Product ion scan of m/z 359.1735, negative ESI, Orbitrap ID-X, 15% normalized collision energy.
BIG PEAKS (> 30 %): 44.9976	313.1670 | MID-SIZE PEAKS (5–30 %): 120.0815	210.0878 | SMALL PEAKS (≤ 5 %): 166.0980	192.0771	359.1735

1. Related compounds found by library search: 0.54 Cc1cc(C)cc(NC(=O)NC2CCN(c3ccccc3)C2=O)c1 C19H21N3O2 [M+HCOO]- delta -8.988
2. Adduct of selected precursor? [M+HCOO]-
3. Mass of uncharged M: 314.1743
4. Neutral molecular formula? C17H22N4O2
5. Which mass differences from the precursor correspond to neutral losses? CH2O2 (formic acid from the adduct) to 313.1670
6. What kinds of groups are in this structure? urea; benzene ring; pyrazole
7. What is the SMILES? Cc1ccc(NC(=O)Nc2cnn(C3CCOCC3)c2)cc1C
